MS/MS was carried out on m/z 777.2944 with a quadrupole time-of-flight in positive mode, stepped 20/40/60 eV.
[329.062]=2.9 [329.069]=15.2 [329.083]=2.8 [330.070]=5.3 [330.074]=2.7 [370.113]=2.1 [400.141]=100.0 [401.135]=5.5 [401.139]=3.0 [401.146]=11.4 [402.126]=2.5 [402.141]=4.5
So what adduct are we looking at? [2M+Na]+. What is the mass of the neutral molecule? 377.1522. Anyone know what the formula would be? C17H23N5O3S. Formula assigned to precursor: C34H46N10NaO6S2+. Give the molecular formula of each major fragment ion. 400.141 C17H23N5NaO3S+. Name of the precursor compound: N-cyclopropyl-N-[(1-methyl-1H-imidazol-2-yl)methyl]-5-(pyrrolidine-1-carbonyl)-1H-pyrrole-3-sulfonamide. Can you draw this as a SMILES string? Cn1ccnc1CN(C1CC1)S(=O)(=O)c1c[nH]c(C(=O)N2CCCC2)c1.
